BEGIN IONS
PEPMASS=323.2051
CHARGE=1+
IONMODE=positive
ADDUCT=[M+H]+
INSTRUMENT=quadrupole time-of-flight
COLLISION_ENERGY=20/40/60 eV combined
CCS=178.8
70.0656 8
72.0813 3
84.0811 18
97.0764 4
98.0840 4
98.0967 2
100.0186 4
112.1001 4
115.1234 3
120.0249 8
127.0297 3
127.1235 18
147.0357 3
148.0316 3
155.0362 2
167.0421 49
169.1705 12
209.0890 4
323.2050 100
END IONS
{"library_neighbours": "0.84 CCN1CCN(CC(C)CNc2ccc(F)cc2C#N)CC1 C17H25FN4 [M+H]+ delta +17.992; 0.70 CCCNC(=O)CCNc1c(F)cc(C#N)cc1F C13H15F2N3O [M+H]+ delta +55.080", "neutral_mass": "322.1969", "candidate_formulas": "C12H30N6S2 (+1.5 ppm), C17H24F2N4 (+2.9 ppm), C9H23FN10O2 (-3.5 ppm), C16H28F2O4 (+7.0 ppm); 19 CHNOPSFCl formulas within 10 ppm", "formula": "C17H24F2N4", "precursor_ion": "C17H25F2N4+", "groups": "tertiary amine; aniline nitrogen; nitrile; benzene ring; piperazine; aryl fluoride", "smiles": "CCN1CCN(CC(C)CNc2c(F)cc(C#N)cc2F)CC1"}
